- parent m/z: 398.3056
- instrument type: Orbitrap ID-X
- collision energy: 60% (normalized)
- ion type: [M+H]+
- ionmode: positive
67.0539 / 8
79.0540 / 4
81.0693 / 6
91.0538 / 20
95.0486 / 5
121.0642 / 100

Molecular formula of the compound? C26H39NO2. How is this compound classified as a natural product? Fatty acids / Fatty amides / N-acyl amines. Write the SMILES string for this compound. CCC=CCC=CCC=CCCCCCCCC(=O)NCc1cccc(OC)c1. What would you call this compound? FZ9FWW7N2Q.
